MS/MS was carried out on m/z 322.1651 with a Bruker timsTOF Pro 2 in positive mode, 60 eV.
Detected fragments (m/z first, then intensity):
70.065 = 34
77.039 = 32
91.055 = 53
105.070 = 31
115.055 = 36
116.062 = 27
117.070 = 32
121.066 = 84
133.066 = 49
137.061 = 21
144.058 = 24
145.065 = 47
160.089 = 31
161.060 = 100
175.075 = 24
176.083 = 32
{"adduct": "[M+H]+", "precursor_ion": "C17H24NO5+", "diagnostic_ions": "91.055 = benzyl/tropylium, 77.039 = phenyl, 70.065 = pyrrolinium (proline/pyrrolidine immonium)", "formula": "C17H23NO5", "groups": "amide; methoxy; benzene ring; pyrrolidine", "smiles": "COc1ccc(C2CCCN2C(=O)C2COCCO2)c(OC)c1"}
